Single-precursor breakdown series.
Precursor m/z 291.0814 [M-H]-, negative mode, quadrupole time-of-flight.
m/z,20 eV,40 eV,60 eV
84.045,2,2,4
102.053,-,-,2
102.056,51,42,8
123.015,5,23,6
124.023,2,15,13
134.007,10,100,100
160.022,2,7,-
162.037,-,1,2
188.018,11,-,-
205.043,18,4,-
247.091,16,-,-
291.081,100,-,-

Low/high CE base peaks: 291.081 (C14H15N2O3S-) / 134.007 (C7H4NS-).
1. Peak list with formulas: 247.091 C13H15N2OS-, 205.043 C10H9N2OS-, 188.018 C10H6NOS-, 134.007 C7H4NS-, 102.056 C4H8NO2-
2. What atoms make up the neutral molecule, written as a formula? C14H16N2O3S
3. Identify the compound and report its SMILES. O=C(O)CCCNC(=O)CCc1nc2ccccc2s1
